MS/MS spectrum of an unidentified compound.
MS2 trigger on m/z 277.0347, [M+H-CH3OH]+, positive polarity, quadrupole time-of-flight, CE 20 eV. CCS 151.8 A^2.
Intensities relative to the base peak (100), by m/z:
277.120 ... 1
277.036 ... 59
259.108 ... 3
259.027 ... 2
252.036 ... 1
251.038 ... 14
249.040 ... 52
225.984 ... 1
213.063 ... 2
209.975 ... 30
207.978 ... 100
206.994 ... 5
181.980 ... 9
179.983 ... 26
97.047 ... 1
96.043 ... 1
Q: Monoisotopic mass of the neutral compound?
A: 308.0539
Q: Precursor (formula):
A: C11H9ClF3N2O+
Q: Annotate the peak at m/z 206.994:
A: C7H3ClF3N2+
Q: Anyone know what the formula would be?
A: C12H12ClF3N2O2
Q: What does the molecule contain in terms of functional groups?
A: amide; methoxy; pyridine; trifluoromethyl; aryl chloride
Q: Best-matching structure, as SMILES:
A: O(C)C1(C)CC1NC(=O)c1ncc(C(F)(F)F)cc1Cl
